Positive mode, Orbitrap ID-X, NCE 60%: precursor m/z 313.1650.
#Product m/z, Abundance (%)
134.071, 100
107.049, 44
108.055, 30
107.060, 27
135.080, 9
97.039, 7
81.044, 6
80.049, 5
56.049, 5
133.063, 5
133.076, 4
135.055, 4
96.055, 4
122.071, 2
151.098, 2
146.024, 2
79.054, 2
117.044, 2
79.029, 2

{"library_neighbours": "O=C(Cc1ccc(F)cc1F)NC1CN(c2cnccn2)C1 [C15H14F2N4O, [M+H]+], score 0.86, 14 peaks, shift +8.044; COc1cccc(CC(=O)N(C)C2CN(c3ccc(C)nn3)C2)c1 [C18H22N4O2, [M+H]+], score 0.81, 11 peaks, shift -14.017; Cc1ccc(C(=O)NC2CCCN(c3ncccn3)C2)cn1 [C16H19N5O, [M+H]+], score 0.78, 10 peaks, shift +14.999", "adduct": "[M+H]+", "neutral_mass": "312.1586", "formula": "C17H20N4O2", "fragments": "134.071 C7H8N3+; 108.055 C5H6N3+; 107.049 C7H7O+", "rdbe": "10", "smiles": "N(C(=O)Cc1ccc(OCC)cc1)C1CN(c2cnccn2)C1", "name": "2-(4-ethoxyphenyl)-N-[1-(pyrazin-2-yl)azetidin-3-yl]acetamide"}
